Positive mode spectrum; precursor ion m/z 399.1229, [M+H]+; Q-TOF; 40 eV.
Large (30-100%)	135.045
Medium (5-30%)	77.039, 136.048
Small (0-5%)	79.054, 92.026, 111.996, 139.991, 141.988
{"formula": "C20H19ClN4O3", "smiles": "c1(OC)ccccc1-c1nc(C2CCN(C(=O)c3cncc(Cl)c3)CC2)no1"}
